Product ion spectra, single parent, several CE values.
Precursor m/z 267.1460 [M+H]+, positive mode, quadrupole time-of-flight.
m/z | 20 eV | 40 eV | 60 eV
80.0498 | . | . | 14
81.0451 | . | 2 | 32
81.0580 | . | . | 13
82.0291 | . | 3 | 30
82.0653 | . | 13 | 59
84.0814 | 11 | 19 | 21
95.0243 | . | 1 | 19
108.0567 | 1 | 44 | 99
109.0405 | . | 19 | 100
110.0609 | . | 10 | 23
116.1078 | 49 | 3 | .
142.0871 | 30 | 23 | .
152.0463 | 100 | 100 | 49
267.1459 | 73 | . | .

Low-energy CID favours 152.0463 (C6H6N3O2+), whereas high-energy CID favours 109.0405 (C5H5N2O+).
Question: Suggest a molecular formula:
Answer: C12H18N4O3
Question: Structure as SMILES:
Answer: COc1nccc(NC(=O)N2CCCC(OC)C2)n1
